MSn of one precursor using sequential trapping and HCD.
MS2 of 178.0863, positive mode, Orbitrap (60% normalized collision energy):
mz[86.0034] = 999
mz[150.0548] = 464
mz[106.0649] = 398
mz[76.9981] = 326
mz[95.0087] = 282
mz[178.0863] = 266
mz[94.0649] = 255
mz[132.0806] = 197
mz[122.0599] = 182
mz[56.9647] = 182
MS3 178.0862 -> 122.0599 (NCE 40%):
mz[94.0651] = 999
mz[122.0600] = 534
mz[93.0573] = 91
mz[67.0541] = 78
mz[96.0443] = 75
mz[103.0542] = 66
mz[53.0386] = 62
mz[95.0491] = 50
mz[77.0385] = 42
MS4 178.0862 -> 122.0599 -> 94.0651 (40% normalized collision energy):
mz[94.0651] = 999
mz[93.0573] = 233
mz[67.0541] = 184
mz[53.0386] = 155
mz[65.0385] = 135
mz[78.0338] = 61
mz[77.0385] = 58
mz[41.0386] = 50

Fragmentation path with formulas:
C10H12NO2+ -(C3H4O)-> C7H8NO+ -(CO)-> C6H8N+
- Adduct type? [M+H]+
- Elemental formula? C10H11NO2
- Any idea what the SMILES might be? O=C(O)c1ccnc2c1CCCC2
